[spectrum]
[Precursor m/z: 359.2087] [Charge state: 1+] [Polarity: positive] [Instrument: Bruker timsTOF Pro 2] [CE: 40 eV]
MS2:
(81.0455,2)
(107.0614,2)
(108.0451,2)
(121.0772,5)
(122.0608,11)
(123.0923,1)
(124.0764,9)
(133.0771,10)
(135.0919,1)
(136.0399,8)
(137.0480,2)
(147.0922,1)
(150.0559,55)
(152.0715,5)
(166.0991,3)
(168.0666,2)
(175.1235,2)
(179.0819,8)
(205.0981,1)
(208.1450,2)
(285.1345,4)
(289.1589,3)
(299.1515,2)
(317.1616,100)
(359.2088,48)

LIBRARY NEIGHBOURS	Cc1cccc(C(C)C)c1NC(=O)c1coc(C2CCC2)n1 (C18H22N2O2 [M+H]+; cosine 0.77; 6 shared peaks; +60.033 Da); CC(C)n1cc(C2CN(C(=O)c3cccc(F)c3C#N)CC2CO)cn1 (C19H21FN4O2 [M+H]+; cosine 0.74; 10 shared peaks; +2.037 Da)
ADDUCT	[M+H]+
CANDIDATE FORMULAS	C13H32Cl2N6O (-0.1 ppm), C19H26N4O3 (+2.6 ppm), C16H32F2O4S (+6.9 ppm); 43 CHNOPSFCl formulas within 10 ppm
FORMULA	C19H26N4O3
SMILES	c1c(C2CN(C(=O)c3cc(C)nc(OC)c3)CC2CO)cnn1C(C)C
